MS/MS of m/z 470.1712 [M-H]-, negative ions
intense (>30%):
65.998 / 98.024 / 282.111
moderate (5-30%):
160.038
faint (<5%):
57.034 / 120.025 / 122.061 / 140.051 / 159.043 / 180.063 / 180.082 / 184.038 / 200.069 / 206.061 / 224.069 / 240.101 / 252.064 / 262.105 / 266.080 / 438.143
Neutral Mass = 471.1770
Formula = C25H24F3N3O3
Precursor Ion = C25H23F3N3O3-
Fragments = 282.111 C15H15F3NO-, 266.080 C14H11F3NO-, 160.038 C7H5F3N-, 98.024 C4H4NO2-, 65.998 C3NO-
Class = Organoheterocyclic compounds > Quinolines and derivatives > Phenylquinolines
Smiles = COC(=O)C1=C(N)N(c2cccc(C(F)(F)F)c2)C2=C(C(=O)CC(C)(C)C2)C1c1cccnc1
Instrument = Orbitrap ID-X, MSn scans merged into one pseudo-MS2
Collision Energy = NCE 15/20/40/60 merged
